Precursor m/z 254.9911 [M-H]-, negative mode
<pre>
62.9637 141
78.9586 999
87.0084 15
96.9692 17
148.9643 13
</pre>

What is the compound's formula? C6H9O9P. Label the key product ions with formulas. 78.9586 O3P-; 62.9637 O2P-. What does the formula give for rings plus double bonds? 3. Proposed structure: O=C1OC(C(O)CO)C(O)=C1OP(=O)(O)O. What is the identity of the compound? L-Ascorbic acid 2-phosphate. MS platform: Orbitrap ID-X. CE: NCE 60%.
